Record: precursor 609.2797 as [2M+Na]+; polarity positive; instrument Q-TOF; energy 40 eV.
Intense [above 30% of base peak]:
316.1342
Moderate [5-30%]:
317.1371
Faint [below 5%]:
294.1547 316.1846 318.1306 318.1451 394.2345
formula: C16H23NO2S
fragments: 316.1342 C16H23NNaO2S+
